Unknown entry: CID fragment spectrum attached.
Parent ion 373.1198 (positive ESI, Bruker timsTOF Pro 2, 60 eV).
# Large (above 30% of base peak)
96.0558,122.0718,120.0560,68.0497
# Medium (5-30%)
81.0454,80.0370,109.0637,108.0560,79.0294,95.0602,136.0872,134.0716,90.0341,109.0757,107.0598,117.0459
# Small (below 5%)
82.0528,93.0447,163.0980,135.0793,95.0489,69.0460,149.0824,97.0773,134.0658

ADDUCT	[M+H]+
FORMULA	C15H16N8O2S
SMILES	c1(N2CCN(S(=O)(=O)c3cccc(-n4cnnn4)c3)CC2)cnccn1
NAME	2-{4-[3-(1H-1,2,3,4-tetrazol-1-yl)benzenesulfonyl]piperazin-1-yl}pyrazine
